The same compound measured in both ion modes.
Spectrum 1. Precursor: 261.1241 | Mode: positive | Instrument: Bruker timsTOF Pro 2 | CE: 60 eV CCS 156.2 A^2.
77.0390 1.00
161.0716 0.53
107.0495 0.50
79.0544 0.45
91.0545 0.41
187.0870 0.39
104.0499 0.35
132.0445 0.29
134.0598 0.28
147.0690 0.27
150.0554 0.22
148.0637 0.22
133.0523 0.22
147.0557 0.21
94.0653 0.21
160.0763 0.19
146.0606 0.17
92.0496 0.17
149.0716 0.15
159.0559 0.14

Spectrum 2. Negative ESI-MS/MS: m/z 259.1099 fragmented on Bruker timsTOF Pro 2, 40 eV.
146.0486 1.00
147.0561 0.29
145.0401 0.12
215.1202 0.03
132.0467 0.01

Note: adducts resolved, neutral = 260.1168 from 261.1241 as [M+H]+, 260.1172 from 259.1099 as [M-H]-.
What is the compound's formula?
C14H16N2O3
Label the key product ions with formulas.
from the [M+H]+ precursor, 187.0870 C11H11N2O+; 161.0716 C9H9N2O+; 104.0499 C7H6N+; 79.0544 C6H7+; 77.0390 C6H5+
SMILES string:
Cc1ccc2oc(N3CCCC(C(=O)O)C3)nc2c1
